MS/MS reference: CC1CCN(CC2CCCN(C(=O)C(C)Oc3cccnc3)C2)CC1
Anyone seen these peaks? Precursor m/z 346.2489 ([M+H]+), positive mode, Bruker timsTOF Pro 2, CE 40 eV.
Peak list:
HIGH | 112.113 [C7H14N+]
MID | 96.045 [C5H6NO+], 98.097 [C6H12N+], 122.061 [C7H8NO+], 152.108 [C9H14NO+], 251.213 [C15H27N2O+], 346.250 [C20H32N3O2+]
LOW | 96.081 [C6H10N+]
